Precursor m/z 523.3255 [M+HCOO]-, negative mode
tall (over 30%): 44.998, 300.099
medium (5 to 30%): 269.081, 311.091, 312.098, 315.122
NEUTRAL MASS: 478.3294
FORMULA: C28H46O6
CLASS: Bile acids, alcohols and derivatives
SMILES: CC(C)C(C)CC(O)C(C)(O)C1CCC2(O)C3=CC(=O)C4CC(O)C(O)CC4(C)C3CCC12C
INSTRUMENT: Orbitrap ID-X
COLLISION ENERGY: NCE 60%
